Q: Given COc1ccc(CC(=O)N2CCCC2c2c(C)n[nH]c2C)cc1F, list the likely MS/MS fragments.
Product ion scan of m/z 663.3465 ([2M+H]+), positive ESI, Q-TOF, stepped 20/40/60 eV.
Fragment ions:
70.0652:15[C4H8N+] 149.1079:2[C9H13N2+] 236.1084:8[C13H15FNO2+] 332.1768:100[C18H23FN3O2+]
CCS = 240.3
